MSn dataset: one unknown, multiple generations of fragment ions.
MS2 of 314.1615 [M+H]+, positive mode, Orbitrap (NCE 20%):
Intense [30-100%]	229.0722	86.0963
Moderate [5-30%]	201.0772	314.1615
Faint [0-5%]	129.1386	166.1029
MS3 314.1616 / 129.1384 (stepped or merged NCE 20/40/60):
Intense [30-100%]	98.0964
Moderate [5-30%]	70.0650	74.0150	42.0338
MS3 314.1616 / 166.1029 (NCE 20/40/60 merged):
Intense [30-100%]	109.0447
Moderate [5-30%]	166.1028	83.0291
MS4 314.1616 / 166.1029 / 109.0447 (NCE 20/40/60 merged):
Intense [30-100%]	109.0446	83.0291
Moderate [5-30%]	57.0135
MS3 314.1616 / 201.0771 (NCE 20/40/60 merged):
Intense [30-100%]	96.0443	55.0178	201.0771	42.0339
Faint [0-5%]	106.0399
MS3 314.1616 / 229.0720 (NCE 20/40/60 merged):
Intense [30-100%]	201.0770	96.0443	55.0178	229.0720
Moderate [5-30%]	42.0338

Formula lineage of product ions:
C16H20N5O2+, minus C6H11NO gives C10H9N4O+
C16H20N5O2+, minus C5H11N gives C11H9N4O2+
Formula	C16H19N5O2
Smiles	Cc1nc(-c2ncccn2)[nH]c(=O)c1CC(=O)N1CCC(C)C1
